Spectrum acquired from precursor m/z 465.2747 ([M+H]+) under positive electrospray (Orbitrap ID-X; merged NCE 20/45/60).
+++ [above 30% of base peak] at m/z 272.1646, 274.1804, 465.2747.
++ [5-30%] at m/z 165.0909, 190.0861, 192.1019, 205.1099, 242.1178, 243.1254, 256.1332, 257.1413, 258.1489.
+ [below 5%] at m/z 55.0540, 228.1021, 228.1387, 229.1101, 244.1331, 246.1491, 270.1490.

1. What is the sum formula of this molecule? C28H36N2O4
2. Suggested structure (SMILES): CCC1CN2CCc3cc(OC)c(OC)cc3C2CC1CC1=NCCc2cc(O)c(OC)cc21
3. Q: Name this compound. Psychotrine
4. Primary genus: Alangium
